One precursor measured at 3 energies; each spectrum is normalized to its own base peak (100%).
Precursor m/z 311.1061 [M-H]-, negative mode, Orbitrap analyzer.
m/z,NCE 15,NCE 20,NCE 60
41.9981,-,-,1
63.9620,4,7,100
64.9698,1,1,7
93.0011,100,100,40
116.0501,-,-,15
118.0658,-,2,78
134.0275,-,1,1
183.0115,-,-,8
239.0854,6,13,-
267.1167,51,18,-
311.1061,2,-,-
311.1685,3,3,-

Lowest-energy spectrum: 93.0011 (C2H5O2S-) on top. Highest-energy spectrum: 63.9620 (O2S-) on top.
{"fragments": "267.1167 C13H19N2O2S-; 239.0854 C11H15N2O2S-; 118.0658 C8H8N-; 116.0501 C8H6N-; 93.0011 C2H5O2S-; 63.9620 O2S-", "formula": "C14H20N2O4S", "smiles": "C1CN(S(=O)(=O)CC)CCN1C(C(=O)O)c1ccccc1"}
